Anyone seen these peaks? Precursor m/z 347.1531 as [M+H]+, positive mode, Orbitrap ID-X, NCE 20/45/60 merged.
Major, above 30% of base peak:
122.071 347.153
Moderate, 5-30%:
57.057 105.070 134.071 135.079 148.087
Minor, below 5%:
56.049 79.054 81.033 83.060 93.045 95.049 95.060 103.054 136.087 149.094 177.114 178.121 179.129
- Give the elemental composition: C17H22N4O2S
- Groups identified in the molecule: sulfonamide, benzene ring
- Deduced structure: Cc1ccc(N2CC(N(C)S(=O)(=O)CCc3ccccc3)C2)nn1
